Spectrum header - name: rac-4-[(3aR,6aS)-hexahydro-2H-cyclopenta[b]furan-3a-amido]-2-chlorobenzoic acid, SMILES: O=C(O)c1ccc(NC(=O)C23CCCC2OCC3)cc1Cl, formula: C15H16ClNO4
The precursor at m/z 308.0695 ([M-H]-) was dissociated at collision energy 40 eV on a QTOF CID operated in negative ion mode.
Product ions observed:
+++ 30-100%: 126.0111, 228.1032, 264.0806, 308.0706 | ++ 5-30%: 90.0353, 170.0017, 178.0879 | + 0-5%: 117.0214, 166.0425, 272.0926
CCS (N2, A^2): 170.9
